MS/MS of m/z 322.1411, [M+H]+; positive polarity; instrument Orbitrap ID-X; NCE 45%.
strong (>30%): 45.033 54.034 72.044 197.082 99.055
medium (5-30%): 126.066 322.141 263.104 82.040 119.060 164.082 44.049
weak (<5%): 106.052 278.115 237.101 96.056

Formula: C16H15N7O
Smiles: c1(-c2nnc3ccc(Nc4cnn(CCO)c4)nn23)ccccc1
